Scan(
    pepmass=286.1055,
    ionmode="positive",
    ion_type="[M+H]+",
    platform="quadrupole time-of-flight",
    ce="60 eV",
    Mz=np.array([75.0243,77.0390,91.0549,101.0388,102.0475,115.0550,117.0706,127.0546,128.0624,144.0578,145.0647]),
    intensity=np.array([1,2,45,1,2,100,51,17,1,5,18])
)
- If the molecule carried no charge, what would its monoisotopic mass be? 285.0977
- Precursor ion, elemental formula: C14H15F3NO2+
- Can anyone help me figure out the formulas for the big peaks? 145.0647 C10H9O+; 127.0546 C10H7+
- Assignment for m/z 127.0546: C10H7+
- Which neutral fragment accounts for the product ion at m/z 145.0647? C4H6F3NO
- Identify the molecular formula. C14H14F3NO2
- How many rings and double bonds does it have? 7
- Substructures: amide, benzene ring, furan, trifluoromethyl
- Putative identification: N-[1-(1-benzofuran-2-yl)ethyl]-3,3,3-trifluoro-N-methylpropanamide
- What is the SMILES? CC(c1cc2ccccc2o1)N(C)C(=O)CC(F)(F)F
